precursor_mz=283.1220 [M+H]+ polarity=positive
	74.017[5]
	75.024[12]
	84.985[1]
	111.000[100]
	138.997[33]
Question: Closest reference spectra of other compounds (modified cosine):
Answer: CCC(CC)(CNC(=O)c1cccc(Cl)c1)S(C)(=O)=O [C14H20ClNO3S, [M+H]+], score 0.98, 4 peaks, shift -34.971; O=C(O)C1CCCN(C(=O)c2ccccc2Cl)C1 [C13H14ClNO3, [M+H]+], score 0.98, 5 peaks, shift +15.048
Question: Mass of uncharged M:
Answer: 282.1135
Question: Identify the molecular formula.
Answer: C14H19ClN2O2
Question: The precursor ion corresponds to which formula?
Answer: C14H20ClN2O2+
Question: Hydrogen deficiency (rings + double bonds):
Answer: 6
Question: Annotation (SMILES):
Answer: CC(O)CN1CCN(C(=O)c2ccc(Cl)cc2)CC1
Question: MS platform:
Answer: Bruker timsTOF Pro 2
Question: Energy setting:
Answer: 60 eV
